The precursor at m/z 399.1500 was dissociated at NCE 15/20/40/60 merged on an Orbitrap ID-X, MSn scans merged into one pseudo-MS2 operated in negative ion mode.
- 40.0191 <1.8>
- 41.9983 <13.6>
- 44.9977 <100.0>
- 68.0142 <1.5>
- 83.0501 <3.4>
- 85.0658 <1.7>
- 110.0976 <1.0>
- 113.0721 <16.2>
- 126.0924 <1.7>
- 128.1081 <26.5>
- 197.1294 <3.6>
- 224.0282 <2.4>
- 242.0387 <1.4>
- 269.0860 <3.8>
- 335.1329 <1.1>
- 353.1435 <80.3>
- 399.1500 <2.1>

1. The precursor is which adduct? [M+HCOO]-
2. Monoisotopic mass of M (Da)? 354.1510
3. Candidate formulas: C15H25ClF2N2O3 (-1.1 ppm), C18H24ClFN2O2 (+2.2 ppm), C10H22F4N4O5 (-2.4 ppm), C10H23ClN8O4 (-3.6 ppm); 32 CHNOPSFCl formulas within 5 ppm
4. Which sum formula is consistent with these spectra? C18H24ClFN2O2
5. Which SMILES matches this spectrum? CN(CC1(O)CCCC1)C(=O)NC1CC(c2ccc(F)c(Cl)c2)C1
